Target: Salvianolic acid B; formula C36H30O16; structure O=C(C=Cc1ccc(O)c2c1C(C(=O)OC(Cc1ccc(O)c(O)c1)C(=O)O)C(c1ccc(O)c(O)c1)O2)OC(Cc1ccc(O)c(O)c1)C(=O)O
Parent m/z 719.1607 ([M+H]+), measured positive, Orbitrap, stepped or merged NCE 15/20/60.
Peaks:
107.049 73 C7H7O+
111.044 26 C6H7O2+
135.044 17 C8H7O2+
135.080 13
139.038 34 C7H7O3+
181.049 53 C9H9O4+
181.085 20 C10H13O3+
249.055 12 C16H9O3+
287.128 100
295.060 20 C17H11O5+
323.055 60 C18H11O6+
521.107 23 C27H21O11+
